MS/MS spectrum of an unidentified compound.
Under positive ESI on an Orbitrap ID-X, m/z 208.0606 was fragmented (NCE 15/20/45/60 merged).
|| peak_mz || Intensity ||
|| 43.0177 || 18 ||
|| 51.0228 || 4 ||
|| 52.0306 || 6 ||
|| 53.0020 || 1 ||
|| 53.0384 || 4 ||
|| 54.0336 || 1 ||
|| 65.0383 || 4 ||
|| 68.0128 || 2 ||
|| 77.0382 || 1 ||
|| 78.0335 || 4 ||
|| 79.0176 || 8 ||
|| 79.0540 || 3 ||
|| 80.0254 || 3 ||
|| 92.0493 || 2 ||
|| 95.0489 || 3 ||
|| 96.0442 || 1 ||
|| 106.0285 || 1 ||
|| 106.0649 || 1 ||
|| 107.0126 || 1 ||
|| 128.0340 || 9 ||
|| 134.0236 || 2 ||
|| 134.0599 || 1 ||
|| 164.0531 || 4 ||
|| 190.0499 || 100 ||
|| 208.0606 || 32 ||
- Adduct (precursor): [M+H]+
- Which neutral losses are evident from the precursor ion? H2O (water) to 190.0499
- Identify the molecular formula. C10H9NO4
- SMILES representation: Cc1cc(-c2oc(C)cc2C(=O)O)no1
